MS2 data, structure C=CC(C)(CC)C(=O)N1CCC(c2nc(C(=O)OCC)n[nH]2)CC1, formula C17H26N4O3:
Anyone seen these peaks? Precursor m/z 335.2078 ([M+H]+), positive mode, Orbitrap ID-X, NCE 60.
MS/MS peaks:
ions = [(55.0540,100,"C4H7+"),(83.0852,11,"C6H11+"),(94.0648,4,"C6H8N+"),(111.0913,4),(123.0913,7),(180.0766,3,"C8H10N3O2+"),(197.1031,5,"C8H13N4O2+")]
